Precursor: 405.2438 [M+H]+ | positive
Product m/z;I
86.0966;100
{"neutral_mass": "404.2358", "candidate_formulas": "C20H32N6OS (+1.7 ppm), C19H37ClN4OS (-2.8 ppm), C11H31F2N10O2P (+7.0 ppm), C16H34F2N2O7 (+7.7 ppm); 57 CHNOPSFCl formulas within 10 ppm", "formula": "C20H32N6OS", "fragments": "86.0966 C5H12N+", "groups": "amide, tertiary amine, thiazole, pyrimidine", "smiles": "CN(C)C(C)(C)C(=O)NC1CCC(C)(C)CC1CNc1ncnc2scnc12", "instrument": "Bruker timsTOF Pro 2", "collision_energy": "40 eV", "ccs": "202.3"}
